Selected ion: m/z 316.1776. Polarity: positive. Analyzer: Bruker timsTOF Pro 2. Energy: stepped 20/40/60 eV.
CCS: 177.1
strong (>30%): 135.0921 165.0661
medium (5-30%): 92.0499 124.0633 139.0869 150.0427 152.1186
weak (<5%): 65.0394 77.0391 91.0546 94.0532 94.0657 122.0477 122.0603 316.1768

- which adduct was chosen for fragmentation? [M+H]+
- Give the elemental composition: C16H21N5O2
- SMILES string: C1(c2cc(CNC(=O)Nc3nc(C)ccc3OC)nn2C)CC1
